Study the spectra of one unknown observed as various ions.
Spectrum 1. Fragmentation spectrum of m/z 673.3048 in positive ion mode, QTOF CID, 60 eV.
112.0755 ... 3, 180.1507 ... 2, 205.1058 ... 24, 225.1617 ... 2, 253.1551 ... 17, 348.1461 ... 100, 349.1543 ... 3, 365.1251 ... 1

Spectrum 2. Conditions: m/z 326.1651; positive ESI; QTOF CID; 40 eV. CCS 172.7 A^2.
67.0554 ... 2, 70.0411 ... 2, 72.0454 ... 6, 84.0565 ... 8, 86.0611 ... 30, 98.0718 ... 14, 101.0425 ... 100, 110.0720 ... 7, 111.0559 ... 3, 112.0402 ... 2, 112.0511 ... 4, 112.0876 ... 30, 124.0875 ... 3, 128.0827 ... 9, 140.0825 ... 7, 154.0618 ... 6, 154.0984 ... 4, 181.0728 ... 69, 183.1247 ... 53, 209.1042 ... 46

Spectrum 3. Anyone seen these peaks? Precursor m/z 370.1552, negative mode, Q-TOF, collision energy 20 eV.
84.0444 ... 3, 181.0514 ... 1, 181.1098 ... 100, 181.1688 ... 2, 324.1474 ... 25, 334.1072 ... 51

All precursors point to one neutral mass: 325.1578 from 673.3048 as [2M+Na]+; 325.1578 from 326.1651 as [M+H]+; 325.1570 from 370.1552 as [M+HCOO]-.
{"formula": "C14H23N5O2S", "fragments": "from the [2M+Na]+ precursor, 348.1461 C14H23N5NaO2S+, 205.1058 C8H14N4NaO+", "smiles": "CCn1cnnc1C1CN(C(=O)NCC2CCCS2)CCO1"}
